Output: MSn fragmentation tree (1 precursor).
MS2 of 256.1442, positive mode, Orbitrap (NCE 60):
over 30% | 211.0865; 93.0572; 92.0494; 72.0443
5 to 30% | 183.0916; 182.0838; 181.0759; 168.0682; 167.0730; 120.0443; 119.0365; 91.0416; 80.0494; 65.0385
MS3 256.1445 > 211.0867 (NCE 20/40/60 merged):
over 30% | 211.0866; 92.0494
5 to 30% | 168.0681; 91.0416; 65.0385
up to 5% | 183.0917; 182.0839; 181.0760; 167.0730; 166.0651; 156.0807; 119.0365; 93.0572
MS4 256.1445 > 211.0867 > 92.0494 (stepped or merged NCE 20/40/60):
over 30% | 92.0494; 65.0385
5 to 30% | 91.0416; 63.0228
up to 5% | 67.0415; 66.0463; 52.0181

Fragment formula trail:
C15H18N3O+ -(C2H7N)-> C13H11N2O+ -(C7H5NO)-> C6H6N+
Which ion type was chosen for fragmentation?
[M+H]+
Formula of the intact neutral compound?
C15H17N3O
Report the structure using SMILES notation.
N(Cc1ccncc1)c1ccc(C(=O)N(C)C)cc1
